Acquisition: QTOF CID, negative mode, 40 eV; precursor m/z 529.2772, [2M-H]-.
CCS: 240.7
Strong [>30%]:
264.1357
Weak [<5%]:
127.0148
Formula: C13H19N3O3
Fragments: 264.1357 C13H18N3O3-
Smiles: O=C(c1cc(=O)[nH][nH]1)N1CCOC2(CCCCC2)C1
